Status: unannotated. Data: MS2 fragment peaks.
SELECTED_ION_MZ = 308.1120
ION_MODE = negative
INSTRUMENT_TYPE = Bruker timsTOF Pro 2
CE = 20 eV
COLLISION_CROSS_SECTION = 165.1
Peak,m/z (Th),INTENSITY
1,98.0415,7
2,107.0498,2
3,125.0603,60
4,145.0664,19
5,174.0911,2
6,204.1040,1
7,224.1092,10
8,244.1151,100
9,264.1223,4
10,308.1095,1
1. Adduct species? [M-H]-
2. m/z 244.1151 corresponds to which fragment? C12H16F2NO2-
3. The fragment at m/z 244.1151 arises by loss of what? CHFO2
4. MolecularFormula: C13H18F3NO4
5. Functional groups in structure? carboxylic acid; amide; pyrrolidine; trifluoromethyl
6. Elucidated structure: O=C(CC1CCCCO1)N1CCC(C(=O)O)(C(F)(F)F)C1
